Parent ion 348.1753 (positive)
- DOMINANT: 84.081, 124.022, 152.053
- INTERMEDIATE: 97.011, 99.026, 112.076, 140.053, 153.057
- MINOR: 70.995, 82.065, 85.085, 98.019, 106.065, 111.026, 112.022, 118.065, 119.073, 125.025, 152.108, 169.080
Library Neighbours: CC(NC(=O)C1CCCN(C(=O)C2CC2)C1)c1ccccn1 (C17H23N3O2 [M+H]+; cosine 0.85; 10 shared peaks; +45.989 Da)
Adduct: [M+H]+
Candidate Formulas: C13H28F3N3S2 (+1.0 ppm), C18H25N3O2S (+3.7 ppm), C12H28Cl2FN5O (+7.3 ppm); 47 CHNOPSFCl formulas within 10 ppm
Formula: C18H25N3O2S
Fragments: 169.080 C8H13N2S+; 152.053 C8H10NS+; 140.053 C7H10NS+; 124.022 C6H6NS+; 112.076 C6H10NO+; 97.011 C5H5S+; 84.081 C5H10N+; 82.065 C5H8N+
Diagnostic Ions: 84.081 = tetrahydropyridinium (piperidine type)
Smiles: O=C(NCCc1nc(C2CC2)cs1)C1CCCN(C(=O)C2CC2)C1
Instrument: Bruker timsTOF Pro 2
Collision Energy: 60 eV
Ccs: 180.5
